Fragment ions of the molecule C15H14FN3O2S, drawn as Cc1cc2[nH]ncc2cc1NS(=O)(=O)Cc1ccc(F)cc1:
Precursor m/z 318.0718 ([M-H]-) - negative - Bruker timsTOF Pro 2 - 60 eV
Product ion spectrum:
63.961 46
78.033 13
117.044 13
117.047 20
117.058 13
143.048 8
144.056 26
145.063 100
Ion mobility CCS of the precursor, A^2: 170.4
